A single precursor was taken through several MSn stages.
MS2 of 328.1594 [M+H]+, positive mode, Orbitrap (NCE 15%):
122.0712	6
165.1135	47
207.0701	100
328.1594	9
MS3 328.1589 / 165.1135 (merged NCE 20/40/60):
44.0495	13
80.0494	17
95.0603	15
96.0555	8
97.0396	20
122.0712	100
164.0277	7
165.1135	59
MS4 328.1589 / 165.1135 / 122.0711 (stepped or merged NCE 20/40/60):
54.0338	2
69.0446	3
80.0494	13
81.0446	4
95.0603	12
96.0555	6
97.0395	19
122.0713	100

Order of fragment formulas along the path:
C17H22N5S+, minus C9H9NS gives C8H13N4+, minus C2H5N gives C6H8N3+
Q: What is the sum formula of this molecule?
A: C17H21N5S
Q: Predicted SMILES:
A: Cc1cc(C)cc(NC(=S)N2CCN(c3ncccn3)CC2)c1
